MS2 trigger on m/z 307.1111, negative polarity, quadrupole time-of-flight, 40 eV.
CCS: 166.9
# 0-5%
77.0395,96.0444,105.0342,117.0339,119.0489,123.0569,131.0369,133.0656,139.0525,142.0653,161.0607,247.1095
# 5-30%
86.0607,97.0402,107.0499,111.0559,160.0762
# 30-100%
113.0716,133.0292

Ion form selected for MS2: [M-H]-. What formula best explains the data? C15H20N2O3S. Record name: 2-(2-hydroxyphenyl)-N-[1-oxo-1-(thiomorpholin-4-yl)propan-2-yl]acetamide. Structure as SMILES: CC(NC(=O)Cc1ccccc1O)C(=O)N1CCSCC1.
